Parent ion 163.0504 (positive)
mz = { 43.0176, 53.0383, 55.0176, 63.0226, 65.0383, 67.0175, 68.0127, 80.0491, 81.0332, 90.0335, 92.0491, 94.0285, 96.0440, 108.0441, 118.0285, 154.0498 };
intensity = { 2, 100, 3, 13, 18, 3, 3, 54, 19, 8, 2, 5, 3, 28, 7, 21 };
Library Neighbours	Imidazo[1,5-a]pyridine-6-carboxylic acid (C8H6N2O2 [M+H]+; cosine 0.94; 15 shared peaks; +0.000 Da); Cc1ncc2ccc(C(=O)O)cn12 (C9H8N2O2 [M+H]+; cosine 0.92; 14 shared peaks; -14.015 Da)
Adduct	[M+H]+
Formula	C8H6N2O2
Smiles	O=C(O)c1ccn2cncc2c1
Name	IMIDAZO[1,5-A]PYRIDINE-7-CARBOXYLIC ACID
Instrument	Orbitrap ID-X
Collision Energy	60% (normalized)
